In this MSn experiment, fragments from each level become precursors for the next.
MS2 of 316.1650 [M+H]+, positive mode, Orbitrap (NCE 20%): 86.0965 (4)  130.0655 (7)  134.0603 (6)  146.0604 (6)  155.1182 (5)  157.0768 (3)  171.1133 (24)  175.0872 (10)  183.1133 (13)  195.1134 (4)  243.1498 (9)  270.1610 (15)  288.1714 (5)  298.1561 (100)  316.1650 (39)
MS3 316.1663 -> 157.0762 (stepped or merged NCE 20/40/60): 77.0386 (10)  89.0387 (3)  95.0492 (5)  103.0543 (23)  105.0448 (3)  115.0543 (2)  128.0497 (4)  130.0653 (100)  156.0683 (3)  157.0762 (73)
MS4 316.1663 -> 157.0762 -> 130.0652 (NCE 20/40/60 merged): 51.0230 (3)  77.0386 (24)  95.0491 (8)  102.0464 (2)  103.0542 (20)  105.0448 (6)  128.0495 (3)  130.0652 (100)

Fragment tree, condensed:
C17H22N3O3+ -(C7H13NO3)-> C10H9N2+ -(CHN)-> C9H8N+
Which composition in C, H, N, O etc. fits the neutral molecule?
C17H21N3O3
Class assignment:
Pyrroloindoles
Structure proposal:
CC(C)CC1NC(=O)C2CC3(O)c4ccccc4NC3N2C1=O
